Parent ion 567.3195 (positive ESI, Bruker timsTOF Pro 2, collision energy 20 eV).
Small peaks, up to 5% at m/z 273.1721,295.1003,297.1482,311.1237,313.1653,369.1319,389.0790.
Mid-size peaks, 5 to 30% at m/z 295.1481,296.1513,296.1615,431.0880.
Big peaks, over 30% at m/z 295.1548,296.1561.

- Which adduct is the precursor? [2M+Na]+
- What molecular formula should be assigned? C15H20N4O
- rdbe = 8
